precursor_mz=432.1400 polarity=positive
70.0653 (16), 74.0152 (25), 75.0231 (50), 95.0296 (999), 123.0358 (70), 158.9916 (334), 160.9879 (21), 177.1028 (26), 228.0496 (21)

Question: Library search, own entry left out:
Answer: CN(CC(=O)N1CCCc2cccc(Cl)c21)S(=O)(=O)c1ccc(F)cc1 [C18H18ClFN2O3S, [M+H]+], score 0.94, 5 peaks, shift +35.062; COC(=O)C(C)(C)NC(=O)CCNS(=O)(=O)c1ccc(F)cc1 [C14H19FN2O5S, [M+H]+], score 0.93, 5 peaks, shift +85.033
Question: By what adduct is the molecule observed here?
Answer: [M+H]+
Question: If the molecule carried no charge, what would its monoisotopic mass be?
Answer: 431.1315
Question: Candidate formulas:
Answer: C21H22FN3O4S (+2.8 ppm), C16H20ClF6N5 (+3.7 ppm), C17H25N3O8S (-8.1 ppm); 208 CHNOPSFCl formulas within 10 ppm
Question: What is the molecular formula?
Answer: C21H22FN3O4S
Question: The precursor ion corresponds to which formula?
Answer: C21H23FN3O4S+
Question: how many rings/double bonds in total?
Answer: 12
Question: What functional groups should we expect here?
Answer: amide; lactam; sulfonamide; benzene ring; pyrrolidine; aryl fluoride
Question: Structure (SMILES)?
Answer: O=C(Nc1ccc(N2CCCC2=O)cc1)C1CCCN1S(=O)(=O)c1ccc(F)cc1
Question: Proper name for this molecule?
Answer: 1-(4-fluorobenzenesulfonyl)-N-[4-(2-oxopyrrolidin-1-yl)phenyl]pyrrolidine-2-carboxamide
Question: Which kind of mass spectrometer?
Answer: Bruker timsTOF Pro 2
Question: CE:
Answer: 60 eV
Question: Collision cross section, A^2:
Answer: 207.3
